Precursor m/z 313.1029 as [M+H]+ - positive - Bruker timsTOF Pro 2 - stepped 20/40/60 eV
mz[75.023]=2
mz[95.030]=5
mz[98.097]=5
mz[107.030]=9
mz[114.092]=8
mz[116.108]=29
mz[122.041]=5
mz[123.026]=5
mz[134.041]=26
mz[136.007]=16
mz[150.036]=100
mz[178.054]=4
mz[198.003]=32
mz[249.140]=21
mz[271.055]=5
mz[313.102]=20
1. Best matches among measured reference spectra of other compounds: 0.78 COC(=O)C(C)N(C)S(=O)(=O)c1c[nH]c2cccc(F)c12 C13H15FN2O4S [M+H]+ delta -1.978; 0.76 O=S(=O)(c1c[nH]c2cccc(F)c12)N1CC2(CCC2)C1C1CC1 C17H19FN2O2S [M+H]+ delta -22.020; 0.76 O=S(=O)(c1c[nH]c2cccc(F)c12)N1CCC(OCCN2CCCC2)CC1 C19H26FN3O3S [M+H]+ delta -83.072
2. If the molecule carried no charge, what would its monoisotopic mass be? 312.0944
3. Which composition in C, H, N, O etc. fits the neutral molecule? C14H17FN2O3S
4. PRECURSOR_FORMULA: C14H18FN2O3S+
5. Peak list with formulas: 271.055 C11H12FN2O3S+, 198.003 C8H5FNO2S+, 178.054 C6H12NO3S+, 136.007 C3H6NO3S+, 134.041 C8H5FN+, 116.108 C6H14NO+, 114.092 C6H12NO+, 98.097 C6H12N+
6. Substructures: sulfonamide; benzene ring; indole; aryl fluoride
7. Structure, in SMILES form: c12c(F)cccc1[nH]cc2S(=O)(=O)N1CCOCC(C)C1
